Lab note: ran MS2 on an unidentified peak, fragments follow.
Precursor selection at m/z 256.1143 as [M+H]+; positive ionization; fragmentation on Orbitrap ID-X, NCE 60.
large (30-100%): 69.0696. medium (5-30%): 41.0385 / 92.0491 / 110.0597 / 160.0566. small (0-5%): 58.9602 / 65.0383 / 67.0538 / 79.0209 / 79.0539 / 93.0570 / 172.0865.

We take [M+H]+, so the intact neutral weighs 256.1143 - 1.0073 = 255.1070 Da.
Formula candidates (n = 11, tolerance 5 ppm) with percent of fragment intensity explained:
C13H15F2NO2 -0.2 ppm, 95%
C8H13N7O3 -3.8 ppm, 91%
C16H14FNO +4.2 ppm, 91%
Flag: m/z 160.0566 has no C8H13N7O3-derived formula; C13H15F2NO2 gives C7H8F2NO+.
Selected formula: C13H15F2NO2 (error -0.2 ppm, RDBE 6).
Sub-formulas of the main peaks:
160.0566 C7H8F2NO+, loss of C6H8O
110.0597 C6H8NO+, loss of C7H8F2O
93.0570 C6H7N+, loss of C7H9F2O2
92.0491 C6H6N+, loss of C7H10F2O2
79.0539 C6H7+, loss of C7H9F2NO2
69.0696 C5H9+, loss of C8H7F2NO2
65.0383 C5H5+, loss of C8H11F2NO2
41.0385 C3H5+, loss of C10H11F2NO2
Pretty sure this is O=C(Nc1ccc(OC(F)F)cc1)C1CCCC1 - formula checks out as C13H15F2NO2.
